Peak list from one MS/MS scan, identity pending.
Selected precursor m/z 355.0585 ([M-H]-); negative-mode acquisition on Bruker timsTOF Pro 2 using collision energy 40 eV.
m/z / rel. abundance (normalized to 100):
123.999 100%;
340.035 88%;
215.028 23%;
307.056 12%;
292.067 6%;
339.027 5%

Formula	C18H16N2O2S2
Groups	amide; benzene ring; thiazole
Smiles	CS(=O)c1ccc(C(=O)Nc2ccc3nc(C4CC4)sc3c2)cc1
Name	N-(2-cyclopropyl-1,3-benzothiazol-6-yl)-4-methanesulfinylbenzamide
